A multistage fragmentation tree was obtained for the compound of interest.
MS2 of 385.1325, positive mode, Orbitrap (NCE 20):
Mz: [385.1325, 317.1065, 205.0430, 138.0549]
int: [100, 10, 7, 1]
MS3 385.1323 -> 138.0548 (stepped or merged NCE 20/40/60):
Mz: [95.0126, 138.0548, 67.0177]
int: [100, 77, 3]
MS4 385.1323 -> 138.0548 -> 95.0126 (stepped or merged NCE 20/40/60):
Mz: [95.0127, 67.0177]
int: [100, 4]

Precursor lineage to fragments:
C19H21N4O3S+ -(C12H13N3OS)-> C7H8NO2+ -(C2H5N)-> C5H3O2+
1. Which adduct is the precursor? [M+H]+
2. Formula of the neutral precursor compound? C19H20N4O3S
3. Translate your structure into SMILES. O=C(c1ccco1)N1CCN(c2nc3sc4c(c3c(=O)n2C)CCC4)CC1
